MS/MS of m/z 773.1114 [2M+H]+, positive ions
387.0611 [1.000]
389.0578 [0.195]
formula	C16H19ClN2O3S2
precursor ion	C32H39Cl2N4O6S4+
instrument	Bruker timsTOF Pro 2
collision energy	20 eV
ccs	255.6
